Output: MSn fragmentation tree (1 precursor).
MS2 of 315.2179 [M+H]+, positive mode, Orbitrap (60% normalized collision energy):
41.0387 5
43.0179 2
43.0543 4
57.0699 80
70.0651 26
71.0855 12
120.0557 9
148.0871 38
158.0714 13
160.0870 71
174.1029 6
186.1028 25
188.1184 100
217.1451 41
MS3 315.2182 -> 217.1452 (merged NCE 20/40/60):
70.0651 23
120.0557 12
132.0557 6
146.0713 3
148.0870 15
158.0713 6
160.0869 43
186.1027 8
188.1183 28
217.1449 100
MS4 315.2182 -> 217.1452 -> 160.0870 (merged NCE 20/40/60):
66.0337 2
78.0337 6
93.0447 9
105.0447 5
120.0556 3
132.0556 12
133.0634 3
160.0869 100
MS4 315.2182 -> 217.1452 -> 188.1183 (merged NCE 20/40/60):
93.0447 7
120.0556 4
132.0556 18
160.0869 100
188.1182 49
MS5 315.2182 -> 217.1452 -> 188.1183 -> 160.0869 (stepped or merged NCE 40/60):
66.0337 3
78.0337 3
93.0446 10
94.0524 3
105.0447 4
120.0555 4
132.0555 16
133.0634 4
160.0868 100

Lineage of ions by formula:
C18H27N4O+ -(C6H10O)-> C12H17N4+ -(C3H7N)-> C9H10N3+
C18H27N4O+ -(C6H10O)-> C12H17N4+ -(CH3N)-> C11H14N3+ -(C2H4)-> C9H10N3+
- Formula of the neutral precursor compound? C18H26N4O
- Structure, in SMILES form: CCn1c(C2CCN(C(=O)CC(C)(C)C)C2)nc2cccnc21
- Exam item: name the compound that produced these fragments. 1-(3-{3-ETHYL-3H-IMIDAZO[4,5-B]PYRIDIN-2-YL}PYRROLIDIN-1-YL)-3,3-DIMETHYLBUTAN-1-ONE
